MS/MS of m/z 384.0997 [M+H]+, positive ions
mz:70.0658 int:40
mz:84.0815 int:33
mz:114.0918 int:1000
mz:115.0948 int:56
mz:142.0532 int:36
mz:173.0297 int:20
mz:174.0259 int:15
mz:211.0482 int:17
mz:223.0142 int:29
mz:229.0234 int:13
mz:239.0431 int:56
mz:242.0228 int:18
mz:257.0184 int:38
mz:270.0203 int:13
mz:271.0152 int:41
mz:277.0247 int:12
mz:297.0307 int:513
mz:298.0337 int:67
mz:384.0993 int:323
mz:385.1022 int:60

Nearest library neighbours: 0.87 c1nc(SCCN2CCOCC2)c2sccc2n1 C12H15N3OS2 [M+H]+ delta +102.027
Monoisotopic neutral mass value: 383.0915
Composition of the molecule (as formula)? C17H16F3N3O2S
Assign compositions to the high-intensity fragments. 297.0307 C13H8F3N2OS+; 271.0152 C11H6F3N2OS+; 257.0184 C13H6FN2OS+; 239.0431 C11H6F3N2O+; 114.0918 C6H12NO+; 84.0815 C5H10N+; 70.0658 C4H8N+
Substructure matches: tertiary amine, nitrile, thioether, pyridine, morpholine, furan, trifluoromethyl
Give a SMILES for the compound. N#Cc1c(C(F)(F)F)cc(-c2ccco2)nc1SCCN1CCOCC1
MS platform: Bruker timsTOF Pro 2
Collision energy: 20/40/60 eV combined
CCS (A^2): 182.0
